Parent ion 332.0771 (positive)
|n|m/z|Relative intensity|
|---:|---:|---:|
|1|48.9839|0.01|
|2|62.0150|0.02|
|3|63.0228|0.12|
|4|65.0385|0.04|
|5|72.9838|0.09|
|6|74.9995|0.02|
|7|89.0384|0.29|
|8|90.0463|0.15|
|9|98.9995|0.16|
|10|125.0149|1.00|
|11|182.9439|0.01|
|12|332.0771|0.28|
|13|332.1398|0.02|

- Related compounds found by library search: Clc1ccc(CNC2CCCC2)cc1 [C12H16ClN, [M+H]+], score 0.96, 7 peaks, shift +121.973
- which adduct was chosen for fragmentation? [M+H]+
- Which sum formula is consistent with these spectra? C14H13ClF3N3O
- Assign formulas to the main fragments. 125.0149 C7H6Cl+; 89.0384 C7H5+
- Annotated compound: N-[1-(2-chlorobenzyl)-3,5-dimethyl-1H-pyrazol-4-yl]-2,2,2-trifluoroacetamide
- Connectivity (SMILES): Cc1nn(Cc2ccccc2Cl)c(C)c1NC(=O)C(F)(F)F
- Instrument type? Orbitrap ID-X, MSn scans merged into one pseudo-MS2
- Which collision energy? stepped or merged NCE 20/30/40/60
